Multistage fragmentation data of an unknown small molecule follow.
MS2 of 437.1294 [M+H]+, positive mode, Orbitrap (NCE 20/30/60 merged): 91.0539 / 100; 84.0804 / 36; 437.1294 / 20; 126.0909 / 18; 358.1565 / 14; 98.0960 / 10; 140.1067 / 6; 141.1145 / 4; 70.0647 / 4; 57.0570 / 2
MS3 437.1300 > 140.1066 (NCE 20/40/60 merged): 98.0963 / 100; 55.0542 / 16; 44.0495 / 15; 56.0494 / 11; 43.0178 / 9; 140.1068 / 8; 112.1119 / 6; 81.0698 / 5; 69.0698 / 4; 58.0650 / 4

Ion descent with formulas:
C21H26ClN2O4S+ -(C13H12ClNO3S)-> C8H14NO+
1. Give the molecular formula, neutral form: C21H25ClN2O4S
2. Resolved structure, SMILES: N1(C(=O)COc2ccc(S(=O)(=O)NCc3ccccc3)cc2Cl)CCCCCC1
3. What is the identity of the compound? 4-[2-(1-azepanyl)-2-oxoethoxy]-N-benzyl-3-chlorobenzenesulfonamide
